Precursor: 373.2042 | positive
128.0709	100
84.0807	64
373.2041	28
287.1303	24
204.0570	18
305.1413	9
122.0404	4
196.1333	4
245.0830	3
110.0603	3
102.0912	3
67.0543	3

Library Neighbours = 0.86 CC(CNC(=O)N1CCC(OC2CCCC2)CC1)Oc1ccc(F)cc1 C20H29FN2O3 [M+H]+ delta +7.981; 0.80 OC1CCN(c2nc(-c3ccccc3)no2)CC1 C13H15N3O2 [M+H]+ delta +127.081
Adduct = [M+H]+
Formula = C20H25FN4O2
Precursor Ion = C20H26FN4O2+
Groups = urea; benzene ring; piperidine; pyrazole; aryl fluoride
Smiles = O=C(Nc1cnn(-c2ccccc2F)c1)N1CCC(OC2CCCC2)CC1
Instrument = Bruker timsTOF Pro 2
Collision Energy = stepped 20/40/60 eV
Ccs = 200.5
